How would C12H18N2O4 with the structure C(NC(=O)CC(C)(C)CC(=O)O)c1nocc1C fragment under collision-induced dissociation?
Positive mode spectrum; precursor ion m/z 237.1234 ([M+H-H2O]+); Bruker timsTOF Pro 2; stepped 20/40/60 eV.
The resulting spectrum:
tall, >30%:
83.050 [C5H7O+], 96.045 [C5H6NO+], 113.071 [C5H9N2O+], 126.092 [C7H12NO+], 209.129 [C11H17N2O2+], 237.124 [C12H17N2O3+]
medium, 5-30%:
69.034 [C4H5O+], 69.070 [C5H9+], 84.045 [C4H6NO+], 97.065 [C6H9O+], 114.056 [C5H8NO2+], 139.051 [C6H7N2O2+], 154.087 [C8H12NO2+]
short, <5%:
68.051 [C4H6N+], 124.076 [C7H10NO+], 219.112 [C12H15N2O2+]
Collision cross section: 158.0
